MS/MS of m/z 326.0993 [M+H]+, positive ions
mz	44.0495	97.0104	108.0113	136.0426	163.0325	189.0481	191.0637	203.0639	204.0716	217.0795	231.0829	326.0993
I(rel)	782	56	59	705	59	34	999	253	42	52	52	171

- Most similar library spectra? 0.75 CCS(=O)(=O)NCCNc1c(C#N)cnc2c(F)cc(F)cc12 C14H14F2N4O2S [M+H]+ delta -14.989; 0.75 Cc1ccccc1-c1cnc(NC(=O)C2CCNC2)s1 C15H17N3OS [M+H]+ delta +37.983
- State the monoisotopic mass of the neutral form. 325.0919
- Proposed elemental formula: C14H19N3O2S2
- Give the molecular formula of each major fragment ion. 217.0795 C12H13N2S+; 204.0716 C11H12N2S+; 203.0639 C11H11N2S+; 191.0637 C10H11N2S+; 163.0325 C8H7N2S+; 136.0426 C4H10NO2S+; 108.0113 C2H6NO2S+; 44.0495 C2H6N+
- Functional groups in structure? sulfonamide, thiophene, pyrazole
- Predicted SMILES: CCS(=O)(=O)NCCn1nc(-c2ccsc2)cc1C1CC1
- Instrument: Orbitrap ID-X
- Energy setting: NCE 45
